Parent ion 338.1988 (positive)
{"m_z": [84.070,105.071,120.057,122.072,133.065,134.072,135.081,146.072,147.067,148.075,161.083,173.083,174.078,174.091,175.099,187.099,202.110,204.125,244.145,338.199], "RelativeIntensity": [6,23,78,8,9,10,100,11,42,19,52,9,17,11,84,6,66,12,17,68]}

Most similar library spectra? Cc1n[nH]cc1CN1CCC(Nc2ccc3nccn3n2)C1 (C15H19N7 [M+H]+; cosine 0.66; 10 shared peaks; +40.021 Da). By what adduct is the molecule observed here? [M+H]+. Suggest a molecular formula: C19H23N5O. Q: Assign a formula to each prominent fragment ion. 175.099 C9H11N4+; 135.081 C9H11O+; 120.057 C6H6N3+. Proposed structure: COc1cccc(C(C)N2CCN(c3ccc4nccn4n3)CC2)c1. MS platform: Bruker timsTOF Pro 2. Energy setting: 40 eV. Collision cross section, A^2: 190.9.
